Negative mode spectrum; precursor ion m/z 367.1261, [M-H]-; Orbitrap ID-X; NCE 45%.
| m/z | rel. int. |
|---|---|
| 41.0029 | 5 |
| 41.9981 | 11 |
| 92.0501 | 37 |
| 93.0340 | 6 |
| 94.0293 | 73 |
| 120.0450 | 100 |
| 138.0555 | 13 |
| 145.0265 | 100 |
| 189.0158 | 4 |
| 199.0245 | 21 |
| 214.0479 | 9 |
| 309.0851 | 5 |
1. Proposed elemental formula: C18H19F3N2O3
2. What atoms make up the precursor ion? C18H18F3N2O3-
3. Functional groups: amide, methoxy, benzene ring, pyridine, trifluoromethyl
4. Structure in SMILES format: COCCn1cc(C(=O)NC(C)c2cccc(C(F)(F)F)c2)ccc1=O
